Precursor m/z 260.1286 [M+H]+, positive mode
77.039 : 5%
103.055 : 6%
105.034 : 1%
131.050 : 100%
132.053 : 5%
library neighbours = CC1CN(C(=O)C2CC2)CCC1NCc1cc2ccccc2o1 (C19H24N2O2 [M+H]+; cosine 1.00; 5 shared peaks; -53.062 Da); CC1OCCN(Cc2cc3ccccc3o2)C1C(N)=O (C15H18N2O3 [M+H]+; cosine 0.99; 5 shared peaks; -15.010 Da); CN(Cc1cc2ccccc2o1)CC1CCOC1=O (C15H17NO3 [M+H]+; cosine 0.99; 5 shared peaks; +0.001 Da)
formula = C15H17NO3
fragments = 131.050 C9H7O+, 103.055 C8H7+, 77.039 C6H5+
smiles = O=C(O)C1CCCN(Cc2cc3ccccc3o2)C1
name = 1-[(1-benzofuran-2-yl)methyl]piperidine-3-carboxylic acid
instrument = Bruker timsTOF Pro 2
collision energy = 40 eV
ccs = 162.4
